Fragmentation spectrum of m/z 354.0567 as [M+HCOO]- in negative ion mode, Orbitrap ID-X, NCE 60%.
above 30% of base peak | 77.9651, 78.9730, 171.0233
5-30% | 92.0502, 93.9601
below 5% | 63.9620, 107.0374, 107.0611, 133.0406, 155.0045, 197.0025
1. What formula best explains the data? C13H12FN3O3S
2. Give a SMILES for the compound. NS(=O)(=O)c1ccc(NC(=O)Nc2ccc(F)cc2)cc1
